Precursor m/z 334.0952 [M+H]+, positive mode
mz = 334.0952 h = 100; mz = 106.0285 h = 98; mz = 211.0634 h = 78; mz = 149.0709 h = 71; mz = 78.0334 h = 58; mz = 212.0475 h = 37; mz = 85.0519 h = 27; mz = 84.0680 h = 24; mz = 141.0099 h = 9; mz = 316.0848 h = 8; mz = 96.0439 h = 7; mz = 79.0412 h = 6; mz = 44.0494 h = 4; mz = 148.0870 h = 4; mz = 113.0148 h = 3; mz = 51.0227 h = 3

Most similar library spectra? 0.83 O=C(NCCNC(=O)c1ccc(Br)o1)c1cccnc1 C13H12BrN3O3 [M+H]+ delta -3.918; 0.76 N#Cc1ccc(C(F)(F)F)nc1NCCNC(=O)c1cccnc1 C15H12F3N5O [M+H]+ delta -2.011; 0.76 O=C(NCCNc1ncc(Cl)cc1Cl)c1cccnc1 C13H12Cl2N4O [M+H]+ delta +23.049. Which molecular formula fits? C16H16ClN3O3. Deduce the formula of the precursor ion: C16H17ClN3O3+. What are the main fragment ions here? 212.0475 C10H11ClNO2+, 211.0634 C10H12ClN2O+, 149.0709 C8H9N2O+, 141.0099 C7H6ClO+, 106.0285 C6H4NO+, 85.0519 C4H7NO+, 84.0680 C4H8N2+, 78.0334 C5H4N+. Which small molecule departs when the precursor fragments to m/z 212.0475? C6H6N2O. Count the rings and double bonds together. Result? 10. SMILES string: O=C(COc1ccccc1Cl)NCCNC(=O)c1cccnc1. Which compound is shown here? N-{2-[2-(2-Chloro-phenoxy)-acetylamino]-ethyl}-nicotinamide. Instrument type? Orbitrap ID-X. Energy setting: NCE 20/30/60 merged.
